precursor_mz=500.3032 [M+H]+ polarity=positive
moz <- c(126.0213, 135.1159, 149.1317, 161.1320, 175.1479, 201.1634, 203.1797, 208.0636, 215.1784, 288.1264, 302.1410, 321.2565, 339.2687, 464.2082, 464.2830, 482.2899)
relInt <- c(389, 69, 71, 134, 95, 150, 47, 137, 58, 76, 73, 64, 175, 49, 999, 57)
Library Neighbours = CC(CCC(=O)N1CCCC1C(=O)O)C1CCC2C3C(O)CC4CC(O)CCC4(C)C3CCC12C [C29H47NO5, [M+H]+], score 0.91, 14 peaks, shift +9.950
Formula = C26H45NO6S
Precursor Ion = C26H46NO6S+
Fragments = 464.2830 C26H42NO4S+; 339.2687 C24H35O+; 126.0213 C2H8NO3S+
Rdbe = 5
Class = Bile acids, alcohols and derivatives
Name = Taurodeoxycholic acid
Smiles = CC(CCC(=O)NCCS(=O)(=O)O)C1CCC2C3CCC4CC(O)CCC4(C)C3CC(O)C12C
Instrument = Orbitrap ID-X
Collision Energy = NCE 20
